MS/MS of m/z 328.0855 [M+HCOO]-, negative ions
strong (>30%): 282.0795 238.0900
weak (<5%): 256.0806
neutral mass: 283.0878
candidate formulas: C6H12ClF2N9 (+0.3 ppm), C11H19F2NOS2 (-1.1 ppm), C16H14ClN3 (-1.2 ppm), C13H17NO4S (-1.9 ppm); 11 CHNOPSFCl formulas within 5 ppm
formula: C13H17NO4S
neutral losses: CH2O2 (formic acid from the adduct) to 282.0795
smiles: Cc1ccc(S(=O)(=O)N2CCCC(C(=O)O)C2)cc1
instrument: Orbitrap ID-X
collision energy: 20% (normalized)
